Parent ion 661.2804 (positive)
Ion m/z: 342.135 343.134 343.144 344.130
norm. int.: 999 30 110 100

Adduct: [2M+Na]+
Neutral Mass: 319.1453
Formula: C14H25NO5S
Fragments: 342.135 C14H25NNaO5S+
Instrument: Bruker timsTOF Pro 2
Collision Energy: 20/40/60 eV combined
Ccs: 248.8
